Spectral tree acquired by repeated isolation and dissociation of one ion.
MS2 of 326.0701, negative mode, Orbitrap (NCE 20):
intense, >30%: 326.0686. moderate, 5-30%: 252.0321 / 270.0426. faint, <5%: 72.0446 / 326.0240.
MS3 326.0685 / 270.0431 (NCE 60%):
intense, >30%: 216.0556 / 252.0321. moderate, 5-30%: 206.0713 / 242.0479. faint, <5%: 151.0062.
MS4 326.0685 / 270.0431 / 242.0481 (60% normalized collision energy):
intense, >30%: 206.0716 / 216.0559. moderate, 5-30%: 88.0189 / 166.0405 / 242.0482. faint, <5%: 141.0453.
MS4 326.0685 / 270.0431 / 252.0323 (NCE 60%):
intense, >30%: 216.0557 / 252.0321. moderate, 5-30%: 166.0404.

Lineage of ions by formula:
C17H13ClN3O2-, minus C3H4O gives C14H9ClN3O-, minus CO gives C13H9ClN3-
C17H13ClN3O2-, minus C3H4O gives C14H9ClN3O-, minus H2O gives C14H7ClN3-
Adduct	[M-H]-
Formula	C17H14ClN3O2
Smiles	CCC(=O)Nc1ccccc1-c1nc2cc(Cl)ccc2[nH]c1=O
